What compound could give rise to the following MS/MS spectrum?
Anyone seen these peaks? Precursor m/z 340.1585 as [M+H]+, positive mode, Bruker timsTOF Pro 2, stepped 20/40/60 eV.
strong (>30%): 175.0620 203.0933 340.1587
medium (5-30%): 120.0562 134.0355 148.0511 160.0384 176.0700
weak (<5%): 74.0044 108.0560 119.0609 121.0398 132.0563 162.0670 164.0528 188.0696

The [M+H]+ assignment implies a neutral mass of 340.1585 - 1.0073 = 339.1512 Da.
Formula: C15H19F2N5O2, +1.6 ppm, RDBE 8 (one of 42 candidates at 10 ppm).
Annotated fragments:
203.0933 C10H11N4O+, loss of C5H9F2NO
175.0620 C8H7N4O+, loss of C7H13F2NO
148.0511 C7H6N3O+, loss of C8H14F2N2O
134.0355 C6H4N3O+, loss of C9H16F2N2O
Fragment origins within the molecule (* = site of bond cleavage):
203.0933 *C(=O)c1cn(CC)nc1-c1cnn(C)c1
175.0620 *C(=O)c1cn(*)nc1-c1cnn(C)c1
The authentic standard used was 4-[2-(difluoromethyl)morpholine-4-carbonyl]-1-ethyl-1'-methyl-1H,1'H-3,4'-bipyrazole, C15H19F2N5O2, SMILES CCn1cc(C(=O)N2CCOC(C(F)F)C2)c(-c2cnn(C)c2)n1.
